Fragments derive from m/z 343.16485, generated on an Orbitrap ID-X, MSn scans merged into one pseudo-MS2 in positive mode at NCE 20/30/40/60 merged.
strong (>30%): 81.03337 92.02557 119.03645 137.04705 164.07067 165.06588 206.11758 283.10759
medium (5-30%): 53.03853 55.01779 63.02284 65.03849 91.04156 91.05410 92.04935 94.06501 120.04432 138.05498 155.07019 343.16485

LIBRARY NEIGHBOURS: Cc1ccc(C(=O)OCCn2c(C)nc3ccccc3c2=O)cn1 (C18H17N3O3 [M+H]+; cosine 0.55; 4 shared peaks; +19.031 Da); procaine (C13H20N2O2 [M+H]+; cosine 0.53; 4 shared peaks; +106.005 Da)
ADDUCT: [M+H]+
NEUTRAL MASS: 342.1580
FORMULA: C19H22N2O4
FRAGMENTS: 283.10759 C16H15N2O3+, 206.11758 C12H16NO2+, 164.07067 C9H10NO2+, 137.04705 C7H7NO2+, 119.03645 C7H5NO+
SMILES: CCOc1cc(C=NNc2ccccc2C(=O)O)ccc1OC(C)C
NAME: 2-((2E)-2-((3-ethoxy-4-propan-2-yloxyphenyl)methylidene)hydrazinyl)benzoic acid
